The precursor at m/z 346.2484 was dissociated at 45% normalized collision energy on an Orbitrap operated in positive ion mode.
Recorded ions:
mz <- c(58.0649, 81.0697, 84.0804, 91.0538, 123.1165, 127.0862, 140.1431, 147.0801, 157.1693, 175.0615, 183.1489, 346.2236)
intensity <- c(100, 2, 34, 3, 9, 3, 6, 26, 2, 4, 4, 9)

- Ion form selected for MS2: [M+H]+
- Candidate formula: C20H31N3O2
- Structure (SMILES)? CC1(C)CC(NC(=O)NC2CCCOc3ccccc32)CC(C)(C)N1
